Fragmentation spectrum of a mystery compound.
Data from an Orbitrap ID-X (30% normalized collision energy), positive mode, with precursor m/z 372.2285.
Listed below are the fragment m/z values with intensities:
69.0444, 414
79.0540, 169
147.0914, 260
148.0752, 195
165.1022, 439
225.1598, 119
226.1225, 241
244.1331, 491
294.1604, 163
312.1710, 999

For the [M+H]+ case the neutral comes to 372.2285 - 1.0073 = 371.2212 Da.
Tolerance 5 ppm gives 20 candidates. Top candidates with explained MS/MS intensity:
C21H29N3O3 +0.9 ppm, 90%
C11H27F2N9O3 +2.0 ppm, 75%
C16H30ClN7O +3.2 ppm, 84%
C15H30N7O2P +3.7 ppm, 73%
Note: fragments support C21H29N3O3 best. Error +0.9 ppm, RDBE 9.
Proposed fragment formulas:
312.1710 C18H22N3O2+, loss of C3H8O
244.1331 C15H18NO2+, loss of C6H12N2O
165.1022 C9H13N2O+, loss of C12H17NO2
147.0914 C9H11N2+, loss of C12H19NO3
69.0444 C3H5N2+, loss of C18H25NO3
Fragments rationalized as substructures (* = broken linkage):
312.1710 *Cc1ccccc1CC(=O)NC1CC(Cn2cccn2)CC1O
244.1331 *Cc1ccccc1CC(=O)NC1CC(C*)CC1O
165.1022 *C1CC(Cn2cccn2)CC1O
147.0914 *C1CC(Cn2cccn2)CC1*
So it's CC(C)OCc1ccccc1CC(=O)NC1CC(Cn2cccn2)CC1O, which fits C21H29N3O3.
